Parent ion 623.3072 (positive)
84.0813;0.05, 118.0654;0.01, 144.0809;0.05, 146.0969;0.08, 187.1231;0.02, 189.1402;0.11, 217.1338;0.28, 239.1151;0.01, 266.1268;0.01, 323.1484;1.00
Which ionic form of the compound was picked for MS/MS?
[2M+Na]+
Formula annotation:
C16H20N4O2
Which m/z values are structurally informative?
84.0813 = tetrahydropyridinium (piperidine type)
Suggested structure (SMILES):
c1(C)nnc(CN(C)C2CCCN(c3ccccc3)C2=O)o1
MS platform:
Bruker timsTOF Pro 2
Which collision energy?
60 eV
CCS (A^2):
238.3
